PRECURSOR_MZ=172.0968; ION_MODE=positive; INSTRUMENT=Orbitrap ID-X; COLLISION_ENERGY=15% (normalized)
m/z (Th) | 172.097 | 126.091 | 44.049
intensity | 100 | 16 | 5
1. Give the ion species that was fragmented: [M+H]+
2. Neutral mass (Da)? 171.0895
3. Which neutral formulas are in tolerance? C8H13NO3 (-0.1 ppm)
4. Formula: C8H13NO3
5. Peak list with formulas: 126.091 C7H12NO+, 44.049 C2H6N+
6. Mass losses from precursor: CH2O2 (formic acid (or H2O + CO)) to 126.091
7. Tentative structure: CN1CC(C)(C(=O)O)CCC1=O
